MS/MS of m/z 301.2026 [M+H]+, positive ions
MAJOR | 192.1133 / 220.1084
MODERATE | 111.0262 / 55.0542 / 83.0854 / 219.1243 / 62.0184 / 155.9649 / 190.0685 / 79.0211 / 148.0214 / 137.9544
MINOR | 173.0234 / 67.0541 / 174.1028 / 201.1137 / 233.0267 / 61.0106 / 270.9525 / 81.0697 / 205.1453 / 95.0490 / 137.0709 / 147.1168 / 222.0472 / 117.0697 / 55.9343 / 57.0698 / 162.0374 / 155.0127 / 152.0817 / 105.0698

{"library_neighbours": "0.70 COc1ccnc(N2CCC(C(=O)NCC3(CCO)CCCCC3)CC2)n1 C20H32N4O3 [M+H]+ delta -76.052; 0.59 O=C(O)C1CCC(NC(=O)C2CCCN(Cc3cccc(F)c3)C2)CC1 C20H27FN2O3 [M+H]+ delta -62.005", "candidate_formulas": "C9H26ClFN8 (+0.1 ppm), C17H24N4O (+1.0 ppm), C17H32S2 (+2.6 ppm), C14H25FN4O2 (-2.8 ppm), C15H29N2O2P (-4.5 ppm)", "formula": "C17H24N4O", "fragments": "219.1243 C11H15N4O+, 201.1137 C11H13N4+, 174.1028 C10H12N3+, 83.0854 C6H11+, 67.0541 C5H7+, 55.0542 C4H7+", "name": "7-TERT-BUTYL-N-CYCLOHEXYLPYRAZOLO[1,5-A]PYRIMIDINE-5-CARBOXAMIDE", "smiles": "CC(C)(C)c1cc(C(=O)NC2CCCCC2)nc2ccnn12", "instrument": "Orbitrap ID-X", "collision_energy": "NCE 60%"}
